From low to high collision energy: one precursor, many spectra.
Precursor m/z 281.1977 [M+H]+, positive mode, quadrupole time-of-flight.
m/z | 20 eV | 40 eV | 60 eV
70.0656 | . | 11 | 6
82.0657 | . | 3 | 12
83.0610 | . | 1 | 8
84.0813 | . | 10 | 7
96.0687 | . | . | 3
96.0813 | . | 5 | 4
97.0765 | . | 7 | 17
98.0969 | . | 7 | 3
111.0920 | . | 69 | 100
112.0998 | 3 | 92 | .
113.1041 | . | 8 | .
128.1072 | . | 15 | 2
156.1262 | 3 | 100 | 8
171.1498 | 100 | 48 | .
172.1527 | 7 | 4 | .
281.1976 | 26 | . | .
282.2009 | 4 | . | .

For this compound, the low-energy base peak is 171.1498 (C9H19N2O+) and the high-energy base peak is 111.0920 (C6H11N2+).
1. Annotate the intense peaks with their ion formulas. 171.1498 C9H19N2O+; 156.1262 C8H16N2O+; 128.1072 C7H14NO+; 112.0998 C6H12N2+; 111.0920 C6H11N2+; 97.0765 C5H9N2+; 84.0813 C5H10N+; 82.0657 C5H8N+
2. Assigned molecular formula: C14H24N4O2
3. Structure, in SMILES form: COCCN1CCN(Cc2nnc(C3CC3)o2)CC1C
